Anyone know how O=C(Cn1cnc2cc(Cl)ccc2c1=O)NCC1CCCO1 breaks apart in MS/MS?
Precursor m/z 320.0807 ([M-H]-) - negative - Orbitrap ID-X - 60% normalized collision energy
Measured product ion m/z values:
No.;m/z;relative abundance %;Ion
1;179.0019;100;C8H4ClN2O-
2;41.9981;31;CNO-
3;193.0174;17;C9H6ClN2O-
4;135.9960;11;
5;143.0248;9;C8H3N2O-
6;165.0226;7;C8H6ClN2-
